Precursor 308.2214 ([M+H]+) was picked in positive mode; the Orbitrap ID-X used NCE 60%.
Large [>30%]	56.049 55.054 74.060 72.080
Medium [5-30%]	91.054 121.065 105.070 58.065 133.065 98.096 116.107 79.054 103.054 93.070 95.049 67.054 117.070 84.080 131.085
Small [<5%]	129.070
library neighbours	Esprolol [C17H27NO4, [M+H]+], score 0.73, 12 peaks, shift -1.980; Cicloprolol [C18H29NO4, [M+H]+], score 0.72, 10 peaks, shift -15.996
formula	C18H29NO3
fragments	74.060 C3H8NO+, 56.049 C3H6N+, 55.054 C4H7+
diagnostic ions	91.054 = benzyl/tropylium
class	Benzenoids > Phenols > Tyrosols and derivatives
name	Levobetaxolol
smiles	CC(C)NCC(O)COc1ccc(CCOCC2CC2)cc1
